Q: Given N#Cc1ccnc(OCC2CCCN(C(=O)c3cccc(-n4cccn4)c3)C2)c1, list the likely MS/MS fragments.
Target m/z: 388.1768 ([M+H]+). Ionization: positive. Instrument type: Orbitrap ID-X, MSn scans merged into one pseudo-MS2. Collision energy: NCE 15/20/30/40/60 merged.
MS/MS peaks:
ProductMz I(rel) label
171.0552 100 C10H7N2O+
268.1444 98 C16H18N3O+
143.0602 74 C9H7N2+
116.0493 44 C8H6N+
89.0384 42 C7H5+
63.0229 20 C5H3+
142.0523 18 C9H6N2+
134.0598 18 C8H8NO+
212.0818 17 C12H10N3O+
117.0445 16 C7H5N2+
155.0602 11 C10H7N2+
90.0337 11 C6H4N+
135.0551 10 C7H7N2O+
183.0552 9 C11H7N2O+
157.0758 7 C10H9N2+
75.0228 6 C6H3+
65.0385 4 C5H5+
115.0414 3 C8H5N+
115.0540 3
128.0493 3 C9H6N+
